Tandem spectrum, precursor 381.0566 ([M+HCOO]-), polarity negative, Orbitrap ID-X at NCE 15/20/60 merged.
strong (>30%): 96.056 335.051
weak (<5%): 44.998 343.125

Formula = C14H17BrN4O
Smiles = Cc1nc(C)n(CC(C)C(=O)Nc2ccc(Br)cc2)n1
